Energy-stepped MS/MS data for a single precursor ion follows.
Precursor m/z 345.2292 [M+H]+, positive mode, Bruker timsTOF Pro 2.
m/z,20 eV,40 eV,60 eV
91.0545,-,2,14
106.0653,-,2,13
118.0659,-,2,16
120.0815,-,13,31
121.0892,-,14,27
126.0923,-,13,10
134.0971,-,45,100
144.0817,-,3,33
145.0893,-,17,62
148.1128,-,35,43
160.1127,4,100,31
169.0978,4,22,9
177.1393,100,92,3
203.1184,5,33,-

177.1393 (C11H17N2+) rules the low-energy spectrum, and 134.0971 (C9H12N+) rules the high-energy one.
1. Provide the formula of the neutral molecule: C19H28N4O2
2. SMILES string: CC1CN(C)c2ccccc2CN1C(=O)NCC1CCN(C)C(=O)C1
